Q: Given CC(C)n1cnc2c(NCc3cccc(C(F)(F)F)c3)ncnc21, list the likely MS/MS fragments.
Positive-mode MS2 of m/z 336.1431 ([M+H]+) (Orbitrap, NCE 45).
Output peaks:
159.0416 999
274.0903 60
294.0965 246
336.1430 30
